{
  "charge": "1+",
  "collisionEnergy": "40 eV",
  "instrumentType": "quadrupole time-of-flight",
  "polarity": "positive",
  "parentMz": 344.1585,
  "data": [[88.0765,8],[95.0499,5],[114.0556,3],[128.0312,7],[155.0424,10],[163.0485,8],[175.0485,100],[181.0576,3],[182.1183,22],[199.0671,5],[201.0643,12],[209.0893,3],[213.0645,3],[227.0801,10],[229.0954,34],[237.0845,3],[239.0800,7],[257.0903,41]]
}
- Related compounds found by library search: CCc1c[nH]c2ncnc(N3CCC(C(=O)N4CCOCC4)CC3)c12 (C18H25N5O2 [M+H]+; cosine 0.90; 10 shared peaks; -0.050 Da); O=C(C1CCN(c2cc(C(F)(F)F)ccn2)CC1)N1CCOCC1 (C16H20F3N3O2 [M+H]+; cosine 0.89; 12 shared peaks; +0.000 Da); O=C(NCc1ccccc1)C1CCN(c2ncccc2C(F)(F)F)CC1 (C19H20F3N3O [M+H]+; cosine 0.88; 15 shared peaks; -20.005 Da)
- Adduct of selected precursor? [M+H]+
- What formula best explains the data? C16H20F3N3O2
- Which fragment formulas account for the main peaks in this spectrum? 257.0903 C12H12F3N2O+, 229.0954 C11H12F3N2+, 201.0643 C9H8F3N2+, 182.1183 C10H16NO2+, 175.0485 C7H6F3N2+
- Groups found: amide; pyridine; piperidine; morpholine; trifluoromethyl
- Connectivity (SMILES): O=C(C1CCN(c2ncccc2C(F)(F)F)CC1)N1CCOCC1
